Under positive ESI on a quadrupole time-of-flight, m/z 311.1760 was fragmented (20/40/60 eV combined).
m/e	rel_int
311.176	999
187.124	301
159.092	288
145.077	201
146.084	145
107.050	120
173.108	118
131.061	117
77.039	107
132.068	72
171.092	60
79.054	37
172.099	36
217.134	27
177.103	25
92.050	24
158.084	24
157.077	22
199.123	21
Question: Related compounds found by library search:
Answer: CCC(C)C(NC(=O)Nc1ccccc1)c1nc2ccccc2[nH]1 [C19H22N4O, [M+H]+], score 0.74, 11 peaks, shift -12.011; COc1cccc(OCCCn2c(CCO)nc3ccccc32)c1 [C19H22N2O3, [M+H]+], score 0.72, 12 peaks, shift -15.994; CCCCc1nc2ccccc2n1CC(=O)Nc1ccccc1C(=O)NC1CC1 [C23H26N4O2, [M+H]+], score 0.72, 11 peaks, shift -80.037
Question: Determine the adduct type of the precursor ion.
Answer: [M+H]+
Question: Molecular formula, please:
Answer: C19H22N2O2
Question: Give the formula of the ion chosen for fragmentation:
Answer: C19H23N2O2+
Question: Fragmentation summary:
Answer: 187.124 C12H15N2+; 159.092 C10H11N2+; 145.077 C9H9N2+
Question: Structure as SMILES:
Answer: n1(CCCOc2ccccc2)c(CCCO)nc2ccccc21
